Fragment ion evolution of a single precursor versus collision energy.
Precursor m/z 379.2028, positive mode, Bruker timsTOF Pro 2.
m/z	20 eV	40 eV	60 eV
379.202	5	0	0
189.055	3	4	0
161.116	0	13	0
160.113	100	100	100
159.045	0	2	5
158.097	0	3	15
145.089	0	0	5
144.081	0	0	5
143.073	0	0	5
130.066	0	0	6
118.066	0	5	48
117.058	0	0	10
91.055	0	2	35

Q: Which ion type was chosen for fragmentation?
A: [M+H]+
Q: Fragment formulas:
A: 160.113 C11H14N+, 158.097 C11H12N+, 118.066 C8H8N+, 117.058 C8H7N+, 91.055 C7H7+
Q: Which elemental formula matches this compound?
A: C23H26N2O3
Q: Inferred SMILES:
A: COCc1c(C(=O)N(C)Cc2ccccc2N2CCCC2)oc2ccccc12
